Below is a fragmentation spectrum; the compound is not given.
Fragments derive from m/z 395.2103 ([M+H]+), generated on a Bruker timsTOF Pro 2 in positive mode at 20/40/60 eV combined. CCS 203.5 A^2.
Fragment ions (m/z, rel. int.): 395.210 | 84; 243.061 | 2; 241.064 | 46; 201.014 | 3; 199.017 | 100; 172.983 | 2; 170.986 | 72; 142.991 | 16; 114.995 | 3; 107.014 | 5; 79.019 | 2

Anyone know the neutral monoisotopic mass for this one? 394.2023. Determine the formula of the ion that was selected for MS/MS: C21H32ClN2O3+. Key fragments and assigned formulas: 241.064 C12H14ClO3+. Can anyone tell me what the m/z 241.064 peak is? C12H14ClO3+. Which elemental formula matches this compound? C21H31ClN2O3. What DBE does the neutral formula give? 7. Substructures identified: amide; secondary amine; benzene ring; piperidine; pyrrolidine; aryl chloride. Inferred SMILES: O(CCC)c1c(Cl)cc(C(=O)N2CCC(C3CCNC3)CC2)cc1OCC.
